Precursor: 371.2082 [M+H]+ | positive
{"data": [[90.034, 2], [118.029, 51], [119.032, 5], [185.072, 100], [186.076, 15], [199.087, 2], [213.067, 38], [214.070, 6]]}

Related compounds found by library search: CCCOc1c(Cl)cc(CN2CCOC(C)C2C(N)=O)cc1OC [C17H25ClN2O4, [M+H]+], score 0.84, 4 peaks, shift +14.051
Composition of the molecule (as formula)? C20H26N4O3
Major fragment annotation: 213.067 C12H9N2O2+; 185.072 C11H9N2O+
Q: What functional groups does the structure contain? amide, benzene ring, pyrimidine
Candidate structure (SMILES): CCN(CC(=O)NC(C)(C)C)C(=O)c1ccc2c(=O)n3c(nc2c1)CCC3
Instrument: Bruker timsTOF Pro 2
Energy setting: 60 eV
Collision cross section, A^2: 199.8
